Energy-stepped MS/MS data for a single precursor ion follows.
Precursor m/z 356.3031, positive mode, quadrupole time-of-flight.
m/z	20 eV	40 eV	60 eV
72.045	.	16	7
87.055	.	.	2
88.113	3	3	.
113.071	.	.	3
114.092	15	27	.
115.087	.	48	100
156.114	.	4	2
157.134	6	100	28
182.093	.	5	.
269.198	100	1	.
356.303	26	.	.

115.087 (C5H11N2O+) becomes the base peak at high energy, while 269.198 (C13H25N4O2+) holds that role at low energy.
adduct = [M+H]+
fragments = 269.198 C13H25N4O2+, 157.134 C8H17N2O+, 115.087 C5H11N2O+, 114.092 C6H12NO+, 72.045 C3H6NO+
formula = C18H37N5O2
smiles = CCN(C(=O)NCCN1CCN(C(=O)N(CC)C(C)C)CC1)C(C)C
